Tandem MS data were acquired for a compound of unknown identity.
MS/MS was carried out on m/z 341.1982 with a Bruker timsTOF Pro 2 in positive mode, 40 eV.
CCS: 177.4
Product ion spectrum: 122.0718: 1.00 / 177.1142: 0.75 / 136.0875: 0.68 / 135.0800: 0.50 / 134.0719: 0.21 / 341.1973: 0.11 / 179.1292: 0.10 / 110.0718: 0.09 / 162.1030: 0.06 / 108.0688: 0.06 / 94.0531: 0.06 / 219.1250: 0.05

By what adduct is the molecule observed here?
[M+H]+
Provide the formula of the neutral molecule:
C19H24N4O2
Suggested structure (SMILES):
c1c(C)cc(C)cc1OCC(=O)N1CCN(c2cc(C)ncn2)CC1
